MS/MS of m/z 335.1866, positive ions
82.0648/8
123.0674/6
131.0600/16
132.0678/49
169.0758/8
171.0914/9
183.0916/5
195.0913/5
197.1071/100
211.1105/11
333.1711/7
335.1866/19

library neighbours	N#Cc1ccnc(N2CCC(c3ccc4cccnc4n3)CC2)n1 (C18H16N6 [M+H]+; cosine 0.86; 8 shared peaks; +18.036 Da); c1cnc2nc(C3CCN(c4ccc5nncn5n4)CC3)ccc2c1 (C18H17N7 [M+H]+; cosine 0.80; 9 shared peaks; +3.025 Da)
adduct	[M+H]+
neutral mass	334.1794
candidate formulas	C20H22N4O (-0.1 ppm), C12H23F5N4O (+0.4 ppm), C17H31FOS2 (-2.1 ppm), C15H22F4N4 (+3.8 ppm); 16 CHNOPSFCl formulas within 5 ppm
formula	C20H22N4O
smiles	Cn1ccc(CN2CCC(c3ccc4cccnc4n3)CC2)cc1=O
name	1-methyl-4-{[4-(1,8-naphthyridin-2-yl)piperidin-1-yl]methyl}-1,2-dihydropyridin-2-one
instrument	Orbitrap ID-X
collision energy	NCE 45%
